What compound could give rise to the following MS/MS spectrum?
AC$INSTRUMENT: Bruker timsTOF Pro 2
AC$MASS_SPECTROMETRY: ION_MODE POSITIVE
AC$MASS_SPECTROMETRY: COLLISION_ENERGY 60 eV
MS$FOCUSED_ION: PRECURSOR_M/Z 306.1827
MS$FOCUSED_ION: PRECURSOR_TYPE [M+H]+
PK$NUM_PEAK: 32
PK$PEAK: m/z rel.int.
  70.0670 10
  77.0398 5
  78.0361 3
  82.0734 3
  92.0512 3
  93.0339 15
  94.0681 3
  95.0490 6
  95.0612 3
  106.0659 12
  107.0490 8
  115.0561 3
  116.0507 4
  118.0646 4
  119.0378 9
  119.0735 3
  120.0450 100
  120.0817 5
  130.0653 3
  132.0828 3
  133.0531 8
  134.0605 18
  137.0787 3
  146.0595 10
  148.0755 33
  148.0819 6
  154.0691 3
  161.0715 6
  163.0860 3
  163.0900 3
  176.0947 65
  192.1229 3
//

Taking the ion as [M+H]+, the neutral mass is 306.1827 - 1.0073 = 305.1754 Da.
Formula: C16H23N3O3, +4.9 ppm, RDBE 7 (one of 17 candidates at 10 ppm).
Candidate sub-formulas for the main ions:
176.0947 C10H12N2O+, loss of C6H12NO2
148.0755 C9H10NO+, loss of C7H14N2O2
146.0595 C9H8NO+, loss of C7H16N2O2
134.0605 C8H8NO+, loss of C8H16N2O2
120.0450 C7H6NO+, loss of C9H18N2O2
106.0659 C7H8N+, loss of C9H16N2O3
93.0339 C6H5O+, loss of C10H19N3O2
Portions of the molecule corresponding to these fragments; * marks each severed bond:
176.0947 *N1CCN(c2ccccc2O)CC1
93.0339 *c1ccccc1O
Name: 2-[4-(2-hydroxyphenyl)piperazin-1-yl]-1-(morpholin-4-yl)ethan-1-one; Formula: C16H23N3O3; SMILES: O=C(CN1CCN(c2ccccc2O)CC1)N1CCOCC1
